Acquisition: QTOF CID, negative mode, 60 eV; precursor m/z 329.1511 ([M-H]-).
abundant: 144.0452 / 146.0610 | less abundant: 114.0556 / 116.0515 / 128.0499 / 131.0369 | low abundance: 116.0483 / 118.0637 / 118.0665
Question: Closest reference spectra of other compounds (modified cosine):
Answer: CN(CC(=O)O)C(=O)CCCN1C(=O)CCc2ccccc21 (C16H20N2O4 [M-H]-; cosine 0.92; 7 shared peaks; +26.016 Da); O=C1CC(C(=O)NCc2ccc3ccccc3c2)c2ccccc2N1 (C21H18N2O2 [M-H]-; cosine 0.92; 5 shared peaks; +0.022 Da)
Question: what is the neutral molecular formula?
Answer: C18H22N2O4
Question: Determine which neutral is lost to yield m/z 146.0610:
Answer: C9H13NO3
Question: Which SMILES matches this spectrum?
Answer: c1ccc2c(c1)CCC(=O)N2CCCC(=O)N1CCC(C(=O)O)C1
